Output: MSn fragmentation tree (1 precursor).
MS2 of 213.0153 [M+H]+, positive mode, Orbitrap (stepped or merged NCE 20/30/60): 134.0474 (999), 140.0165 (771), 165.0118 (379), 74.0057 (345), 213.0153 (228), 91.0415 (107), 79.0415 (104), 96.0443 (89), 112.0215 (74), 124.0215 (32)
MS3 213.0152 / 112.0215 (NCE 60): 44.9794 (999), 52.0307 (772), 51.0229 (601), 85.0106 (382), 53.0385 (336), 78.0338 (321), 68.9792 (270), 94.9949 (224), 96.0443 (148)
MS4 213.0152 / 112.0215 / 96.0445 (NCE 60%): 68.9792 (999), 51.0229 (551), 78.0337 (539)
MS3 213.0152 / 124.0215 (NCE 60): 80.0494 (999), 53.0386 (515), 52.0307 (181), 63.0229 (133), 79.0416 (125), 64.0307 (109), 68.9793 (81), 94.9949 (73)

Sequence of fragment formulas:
C8H9N2OS2+, minus C3H3NOS gives C5H6NS+
C8H9N2OS2+, minus C2H3NOS gives C6H6NS+
Question: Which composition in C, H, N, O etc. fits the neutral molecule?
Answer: C8H8N2OS2
Question: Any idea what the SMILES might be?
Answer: CSC1=N[S+]([O-])c2ccccc2N1
